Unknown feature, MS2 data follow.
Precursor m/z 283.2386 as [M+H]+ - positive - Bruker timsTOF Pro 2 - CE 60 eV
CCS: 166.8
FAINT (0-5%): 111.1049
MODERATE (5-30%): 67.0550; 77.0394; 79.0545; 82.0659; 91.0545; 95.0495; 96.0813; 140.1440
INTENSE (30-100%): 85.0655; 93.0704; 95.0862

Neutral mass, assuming [M+H]+: 283.2386 - 1.0073 = 282.2313 Da.
Candidates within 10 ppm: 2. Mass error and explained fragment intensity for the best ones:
C16H30N2O2 +2.1 ppm, 85%
C9H27FN8O +7.6 ppm, 0%
On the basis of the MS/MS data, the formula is C16H30N2O2 (+2.1 ppm; 3 rings and double bonds).
Fragment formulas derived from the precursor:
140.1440 C9H18N+, loss of C7H13NO2
95.0862 C7H11+, loss of C9H20N2O2
95.0495 C6H7O+, loss of C10H24N2O
93.0704 C7H9+, loss of C9H22N2O2
91.0545 C7H7+, loss of C9H24N2O2
85.0655 C5H9O+, loss of C11H22N2O
79.0545 C6H7+, loss of C10H24N2O2
77.0394 C6H5+, loss of C10H26N2O2
67.0550 C5H7+, loss of C11H24N2O2
Substructures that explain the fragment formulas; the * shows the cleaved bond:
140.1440 *CC1(CN(C)C)CCCC1
95.0862 *CC1(C*)CCCC1
95.0495 *C(=O)CC1(*)CCC1
93.0704 *CC1(C*)CCCC1
ID: COC1(CC(=O)NCC2(CN(C)C)CCCC2)CCC1  FORMULA: C16H30N2O2
